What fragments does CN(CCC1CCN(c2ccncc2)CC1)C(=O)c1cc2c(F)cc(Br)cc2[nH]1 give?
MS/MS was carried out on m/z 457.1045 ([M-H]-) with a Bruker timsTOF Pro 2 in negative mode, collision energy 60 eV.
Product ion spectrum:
#ProductMz,Int. [%]
78.918,46
210.944,11
210.948,3
211.951,100
212.959,4
268.968,14
268.978,13
457.109,11
